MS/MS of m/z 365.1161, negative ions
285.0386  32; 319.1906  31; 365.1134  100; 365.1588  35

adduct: [M+Cl]-
formula: C19H22O5
instrument: Orbitrap ID-X
collision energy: NCE 15
